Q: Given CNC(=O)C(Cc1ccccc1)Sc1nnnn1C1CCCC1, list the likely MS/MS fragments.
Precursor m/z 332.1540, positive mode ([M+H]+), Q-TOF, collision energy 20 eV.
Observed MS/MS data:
135.027 100
162.092 30
194.064 20
205.055 22
233.050 50
264.092 74
301.113 91
332.155 83
